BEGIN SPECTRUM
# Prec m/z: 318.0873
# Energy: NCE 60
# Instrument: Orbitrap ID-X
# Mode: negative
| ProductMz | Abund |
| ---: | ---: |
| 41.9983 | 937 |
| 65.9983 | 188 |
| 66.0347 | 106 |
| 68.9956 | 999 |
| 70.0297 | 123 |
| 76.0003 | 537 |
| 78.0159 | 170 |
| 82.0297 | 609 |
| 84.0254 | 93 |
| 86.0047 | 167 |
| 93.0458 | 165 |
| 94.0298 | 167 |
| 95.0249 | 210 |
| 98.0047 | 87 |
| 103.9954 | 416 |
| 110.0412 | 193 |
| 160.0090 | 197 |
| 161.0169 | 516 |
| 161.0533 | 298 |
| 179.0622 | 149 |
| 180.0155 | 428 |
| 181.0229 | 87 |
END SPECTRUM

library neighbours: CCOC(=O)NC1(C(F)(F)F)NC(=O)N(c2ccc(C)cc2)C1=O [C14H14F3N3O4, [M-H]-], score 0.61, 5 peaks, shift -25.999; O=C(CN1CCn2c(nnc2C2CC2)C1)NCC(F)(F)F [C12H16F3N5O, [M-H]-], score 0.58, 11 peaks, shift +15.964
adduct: [M-H]-
neutral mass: 319.0944
formula: C13H13F4N3O2
fragments: 82.0297 C4H4NO-; 68.9956 CF3-; 41.9983 CNO-
diagnostic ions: 41.9983 = cyanate
groups: amide, urea, benzene ring, trifluoromethyl, aryl fluoride
smiles: O=C(CN1CCN(c2ccc(F)cc2)C1=O)NCC(F)(F)F
